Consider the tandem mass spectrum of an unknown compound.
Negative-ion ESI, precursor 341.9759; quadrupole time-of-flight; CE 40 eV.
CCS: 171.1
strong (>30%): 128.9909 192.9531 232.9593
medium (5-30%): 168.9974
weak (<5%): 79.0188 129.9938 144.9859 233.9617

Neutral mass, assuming [M-H]-: 341.9759 + 1.0073 = 342.9832 Da.
Elemental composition C12H7ClFN3O4S (+0.6 ppm, RDBE 10), picked from 105 formulas within 10 ppm.
Annotated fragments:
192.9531 C6H3ClFO2S-, loss of C6H3N3O2
128.9909 C6H3ClF-, loss of C6H3N3O4S
Everything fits O=S(=O)(Nc1nnc(-c2ccco2)o1)c1ccc(F)c(Cl)c1, a C12H7ClFN3O4S molecule.
Heads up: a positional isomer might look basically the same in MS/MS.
